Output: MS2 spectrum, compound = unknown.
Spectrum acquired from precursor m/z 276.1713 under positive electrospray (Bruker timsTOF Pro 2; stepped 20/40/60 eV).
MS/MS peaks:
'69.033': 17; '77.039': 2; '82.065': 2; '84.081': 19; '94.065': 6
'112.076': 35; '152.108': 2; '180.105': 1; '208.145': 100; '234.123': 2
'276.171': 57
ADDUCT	[M+H]+
NEUTRAL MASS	275.1634
DIAGNOSTIC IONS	84.081 = tetrahydropyridinium (piperidine type)
FORMULA	C15H21N3O2
RDBE	7
SMILES	O=C(C1CC1)N1CCC(c2nc(C3CCC3)no2)CC1
